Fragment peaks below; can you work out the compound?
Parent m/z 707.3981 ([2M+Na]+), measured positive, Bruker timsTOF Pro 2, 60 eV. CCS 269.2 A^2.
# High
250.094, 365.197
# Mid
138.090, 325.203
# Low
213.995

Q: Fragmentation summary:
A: 325.203 C19H25N4O+, 250.094 C13H13N3NaO+, 138.090 C6H13NNaO+
Q: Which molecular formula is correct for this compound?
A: C19H26N4O2
Q: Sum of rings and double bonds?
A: 9
Q: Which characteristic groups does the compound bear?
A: alcohol, urea, benzene ring, pyrrolidine, imidazole
Q: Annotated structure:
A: CC1CCN(C(=O)NCCc2nccn2Cc2ccccc2)C1CO
